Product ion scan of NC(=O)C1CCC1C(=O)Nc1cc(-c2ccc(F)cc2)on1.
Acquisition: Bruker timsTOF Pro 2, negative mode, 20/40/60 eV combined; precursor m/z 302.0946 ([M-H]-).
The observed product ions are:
<mz_values>124.0406 176.0391 177.0472 257.0377 285.0681 302.0950</mz_values>
<intensity_values>51 100 1000 25 41 628</intensity_values>
